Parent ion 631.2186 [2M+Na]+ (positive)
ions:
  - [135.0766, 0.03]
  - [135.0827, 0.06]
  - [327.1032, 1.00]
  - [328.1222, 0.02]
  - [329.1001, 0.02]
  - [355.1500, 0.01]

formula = C17H20O3S
groups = sulfone; methoxy; benzene ring
smiles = c1c(C)ccc(OC)c1CS(=O)(=O)CCc1ccccc1
instrument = Bruker timsTOF Pro 2
collision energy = 40 eV
ccs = 237.7
